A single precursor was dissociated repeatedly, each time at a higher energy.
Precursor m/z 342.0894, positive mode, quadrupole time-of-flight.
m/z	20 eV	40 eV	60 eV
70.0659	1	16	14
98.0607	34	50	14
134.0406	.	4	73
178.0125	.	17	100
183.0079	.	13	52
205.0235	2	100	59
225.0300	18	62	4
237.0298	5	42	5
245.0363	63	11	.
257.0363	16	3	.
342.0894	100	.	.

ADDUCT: [M+H]+
FRAGMENTS: 257.0363 C11H8F3N2S+; 245.0363 C10H8F3N2S+; 237.0298 C11H7F2N2S+; 205.0235 C10H6FN2S+; 98.0607 C5H8NO+; 70.0659 C4H8N+
FORMULA: C15H14F3N3OS
SMILES: O=C(Nc1nc(-c2ccccc2C(F)(F)F)cs1)C1CCNC1
